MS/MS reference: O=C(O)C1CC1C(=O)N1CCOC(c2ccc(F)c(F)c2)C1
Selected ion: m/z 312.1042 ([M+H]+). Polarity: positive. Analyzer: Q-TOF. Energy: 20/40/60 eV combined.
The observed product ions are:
- STRONG [over 30%]: 312.105 [C15H16F2NO4+], 294.094 [C15H14F2NO3+], 200.089 [C10H12F2NO+], 182.079 [C10H10F2N+], 157.050 [C7H9O4+], 113.024
- MEDIUM [5 to 30%]: 165.052 [C10H7F2+], 141.052 [C8H7F2+], 138.056, 127.036 [C7H5F2+], 95.013, 85.029 [C4H5O2+]
